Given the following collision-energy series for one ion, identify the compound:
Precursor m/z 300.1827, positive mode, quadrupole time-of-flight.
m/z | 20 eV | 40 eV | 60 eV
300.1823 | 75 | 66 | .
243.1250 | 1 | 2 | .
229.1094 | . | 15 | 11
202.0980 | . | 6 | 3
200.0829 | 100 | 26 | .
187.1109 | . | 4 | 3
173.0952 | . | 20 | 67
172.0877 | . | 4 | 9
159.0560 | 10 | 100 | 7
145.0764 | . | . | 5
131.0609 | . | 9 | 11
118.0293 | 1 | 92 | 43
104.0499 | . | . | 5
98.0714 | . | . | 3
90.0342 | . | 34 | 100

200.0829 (C11H10N3O+) is most intense at low collision energy but is overtaken by 90.0342 (C6H4N+) at high collision energy.
1. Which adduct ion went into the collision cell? [M+H]+
2. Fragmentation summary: 229.1094 C12H13N4O+; 200.0829 C11H10N3O+; 173.0952 C12H13O+; 159.0560 C9H7N2O+; 131.0609 C8H7N2+; 118.0293 C7H4NO+; 90.0342 C6H4N+
3. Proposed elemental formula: C16H21N5O
4. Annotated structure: Cc1nc(C)n(-c2ccc(C(=O)N3CCNC(C)C3)cc2)n1
